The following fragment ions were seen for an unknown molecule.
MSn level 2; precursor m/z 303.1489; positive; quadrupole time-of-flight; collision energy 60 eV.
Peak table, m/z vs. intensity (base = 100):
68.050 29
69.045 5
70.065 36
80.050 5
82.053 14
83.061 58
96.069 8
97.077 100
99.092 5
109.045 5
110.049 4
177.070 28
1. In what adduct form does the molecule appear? [M+H]+
2. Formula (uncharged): C12H22N4O3S
3. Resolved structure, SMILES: CC(C)(C)c1nc(CN2CCN(S(C)(=O)=O)CC2)no1
4. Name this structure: 1-[(5-tert-butyl-1,2,4-oxadiazol-3-yl)methyl]-4-methanesulfonylpiperazine
